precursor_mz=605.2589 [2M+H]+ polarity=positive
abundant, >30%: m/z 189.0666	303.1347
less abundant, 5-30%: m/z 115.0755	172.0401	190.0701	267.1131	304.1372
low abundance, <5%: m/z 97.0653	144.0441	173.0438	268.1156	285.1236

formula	C16H18N2O4
fragments	303.1347 C16H19N2O4+, 285.1236 C16H17N2O3+, 267.1131 C16H15N2O2+, 189.0666 C10H9N2O2+, 172.0401 C10H6NO2+, 115.0755 C6H11O2+, 97.0653 C6H9O+
smiles	CC(C)(CCC(=O)O)NC(=O)c1cc2ccccc2c(=O)[nH]1
instrument	Bruker timsTOF Pro 2
collision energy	40 eV
ccs	245.9
